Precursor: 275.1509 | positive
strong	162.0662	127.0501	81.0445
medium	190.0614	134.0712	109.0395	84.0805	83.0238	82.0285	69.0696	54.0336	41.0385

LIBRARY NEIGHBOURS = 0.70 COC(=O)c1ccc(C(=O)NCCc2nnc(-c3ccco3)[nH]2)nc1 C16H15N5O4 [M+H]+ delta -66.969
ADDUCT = [M+H]+
FORMULA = C14H18N4O2
FRAGMENTS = 162.0662 C8H8N3O+, 82.0285 C4H4NO+, 69.0696 C5H9+
DIAGNOSTIC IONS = 84.0805 = tetrahydropyridinium (piperidine type)
RDBE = 8
GROUPS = amide; methoxy; piperidine; imidazole
SMILES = COc1ccc2nc(C)c(C(=O)N3CCCCC3)n2n1
INSTRUMENT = Orbitrap ID-X
COLLISION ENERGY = NCE 60
